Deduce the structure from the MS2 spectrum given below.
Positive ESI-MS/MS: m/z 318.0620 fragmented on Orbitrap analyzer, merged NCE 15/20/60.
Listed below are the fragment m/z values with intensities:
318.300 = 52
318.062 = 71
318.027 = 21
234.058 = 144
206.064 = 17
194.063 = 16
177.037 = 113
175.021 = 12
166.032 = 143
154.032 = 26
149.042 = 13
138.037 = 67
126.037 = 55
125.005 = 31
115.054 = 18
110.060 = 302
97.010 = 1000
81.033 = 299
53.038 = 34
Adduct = [M+H]+
Formula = C16H15NO2S2
Groups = amide, furan, thiophene
Smiles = c1ccsc1CN(Cc1ccoc1)C(=O)Cc1cccs1
